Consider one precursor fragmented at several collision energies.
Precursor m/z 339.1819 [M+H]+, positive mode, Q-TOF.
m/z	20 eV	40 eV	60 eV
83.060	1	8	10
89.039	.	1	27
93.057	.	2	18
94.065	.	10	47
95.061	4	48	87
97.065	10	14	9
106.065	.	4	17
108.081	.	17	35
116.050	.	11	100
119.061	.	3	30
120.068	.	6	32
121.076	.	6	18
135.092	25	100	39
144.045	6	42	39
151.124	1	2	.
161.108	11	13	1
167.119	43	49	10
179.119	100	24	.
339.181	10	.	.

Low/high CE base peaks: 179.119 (C10H15N2O+) / 116.050 (C8H6N+).
Q: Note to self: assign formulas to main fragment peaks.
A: 179.119 C10H15N2O+, 167.119 C9H15N2O+, 161.108 C10H13N2+, 144.045 C9H6NO+, 135.092 C8H11N2+, 121.076 C7H9N2+, 120.068 C7H8N2+, 119.061 C7H7N2+
Q: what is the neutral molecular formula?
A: C19H22N4O2
Q: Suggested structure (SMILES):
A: Cc1cc(C#N)ccc1C(=O)NCC1CCCOC1c1cnn(C)c1
